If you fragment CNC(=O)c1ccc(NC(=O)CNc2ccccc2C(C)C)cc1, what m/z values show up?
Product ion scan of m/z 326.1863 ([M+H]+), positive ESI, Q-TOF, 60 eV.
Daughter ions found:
77.039 [12]; 91.055 [12]; 92.050 [11]; 94.066 [11]; 106.066 [26]; 118.066 [76]; 120.045 [31]; 121.077 [18]; 132.081 [75]; 133.089 [100]; 148.113 [11]
CCS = 187.7
